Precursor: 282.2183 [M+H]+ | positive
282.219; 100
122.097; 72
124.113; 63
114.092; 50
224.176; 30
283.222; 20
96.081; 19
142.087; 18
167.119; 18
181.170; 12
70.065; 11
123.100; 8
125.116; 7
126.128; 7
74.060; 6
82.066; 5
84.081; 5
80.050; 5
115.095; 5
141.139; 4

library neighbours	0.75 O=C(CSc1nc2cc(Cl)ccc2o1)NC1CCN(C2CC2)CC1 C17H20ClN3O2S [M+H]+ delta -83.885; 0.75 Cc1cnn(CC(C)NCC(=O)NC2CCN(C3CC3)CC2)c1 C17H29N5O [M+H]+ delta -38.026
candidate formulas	C8H27N9S (0.0 ppm), C15H27N3O2 (+2.5 ppm), C10H28ClN7 (+5.5 ppm); 5 CHNOPSFCl formulas within 10 ppm
formula	C15H27N3O2
fragments	224.176 C12H22N3O+, 124.113 C8H14N+, 122.097 C8H12N+, 114.092 C6H12NO+, 96.081 C6H10N+
rdbe	4
smiles	O=C(CN(CCO)C1CC1)NC1CCN(C2CC2)CC1
instrument	Bruker timsTOF Pro 2
collision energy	stepped 20/40/60 eV
ccs	166.9
